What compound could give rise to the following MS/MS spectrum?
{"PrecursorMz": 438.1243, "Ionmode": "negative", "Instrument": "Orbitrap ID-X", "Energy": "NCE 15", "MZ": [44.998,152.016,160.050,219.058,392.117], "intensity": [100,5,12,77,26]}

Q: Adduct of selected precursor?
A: [M+HCOO]-
Q: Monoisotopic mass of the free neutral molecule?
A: 393.1259
Q: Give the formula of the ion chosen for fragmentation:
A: C21H20N5O4S-
Q: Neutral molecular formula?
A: C20H19N5O2S
Q: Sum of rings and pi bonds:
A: 14
Q: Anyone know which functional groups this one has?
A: amide, pyridine, thiophene
Q: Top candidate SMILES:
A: O=C(CC(c1ccsc1)n1cccc1)NCCc1nc(-c2ccccn2)no1
